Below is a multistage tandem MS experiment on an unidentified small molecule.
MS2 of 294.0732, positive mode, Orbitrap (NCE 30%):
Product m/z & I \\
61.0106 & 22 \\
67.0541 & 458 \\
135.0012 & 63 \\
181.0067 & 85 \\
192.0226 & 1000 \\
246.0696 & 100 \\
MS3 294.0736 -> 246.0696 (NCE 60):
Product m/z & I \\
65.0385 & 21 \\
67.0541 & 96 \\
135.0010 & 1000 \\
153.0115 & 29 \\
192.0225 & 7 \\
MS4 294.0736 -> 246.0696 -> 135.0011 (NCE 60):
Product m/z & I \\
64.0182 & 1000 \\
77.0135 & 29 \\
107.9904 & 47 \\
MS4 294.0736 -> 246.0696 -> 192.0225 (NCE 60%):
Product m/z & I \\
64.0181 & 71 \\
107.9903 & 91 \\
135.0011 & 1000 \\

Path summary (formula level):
C13H16N3OS2+ -(CH4S)-> C12H12N3OS+ -(C6H9NO)-> C6H3N2S+
C13H16N3OS2+ -(CH4S)-> C12H12N3OS+ -(C4H6)-> C8H6N3OS+
Which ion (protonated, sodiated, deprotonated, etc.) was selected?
[M+H]+
Anyone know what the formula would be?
C13H15N3OS2
2D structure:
C(SC)C1CCCN1C(=O)c1ncnc2sccc12
